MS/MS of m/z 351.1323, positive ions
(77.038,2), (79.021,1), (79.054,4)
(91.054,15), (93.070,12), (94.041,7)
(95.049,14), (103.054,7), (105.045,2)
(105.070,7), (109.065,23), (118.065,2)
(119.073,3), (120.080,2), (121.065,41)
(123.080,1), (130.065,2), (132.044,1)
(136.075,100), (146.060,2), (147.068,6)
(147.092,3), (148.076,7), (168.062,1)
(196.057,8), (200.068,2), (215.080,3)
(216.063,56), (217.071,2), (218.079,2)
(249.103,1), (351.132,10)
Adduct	[M+H]+
Formula	C18H17F3N2O2
Precursor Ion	C18H18F3N2O2+
Diagnostic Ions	91.054 = benzyl/tropylium
Class	Benzenoids > Benzene and substituted derivatives > Anilides
Smiles	COc1cccc(C=NN(C(=O)C(F)(F)F)c2ccc(C)cc2C)c1
Instrument	Orbitrap ID-X
Collision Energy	stepped or merged NCE 20/30/60
